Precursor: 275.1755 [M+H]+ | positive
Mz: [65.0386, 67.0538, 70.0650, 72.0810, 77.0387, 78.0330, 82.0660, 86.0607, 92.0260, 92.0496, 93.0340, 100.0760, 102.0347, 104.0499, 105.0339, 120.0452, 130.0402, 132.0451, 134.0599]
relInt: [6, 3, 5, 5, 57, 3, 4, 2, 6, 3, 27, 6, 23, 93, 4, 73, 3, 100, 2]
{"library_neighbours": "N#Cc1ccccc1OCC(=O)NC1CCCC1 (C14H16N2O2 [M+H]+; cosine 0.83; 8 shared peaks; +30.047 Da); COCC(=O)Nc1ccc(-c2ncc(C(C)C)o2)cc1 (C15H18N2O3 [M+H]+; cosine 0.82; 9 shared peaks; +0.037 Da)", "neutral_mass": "274.1681", "formula": "C16H22N2O2", "fragments": "132.0451 C8H6NO+, 120.0452 C7H6NO+, 104.0499 C7H6N+", "rdbe": "7", "smiles": "n1c(CNC2CC(C)(C)OC2(C)C)oc2ccccc12", "name": "N-[(1,3-benzoxazol-2-yl)methyl]-2,2,5,5-tetramethyloxolan-3-amine", "instrument": "Bruker timsTOF Pro 2", "collision_energy": "60 eV", "ccs": "160.5"}
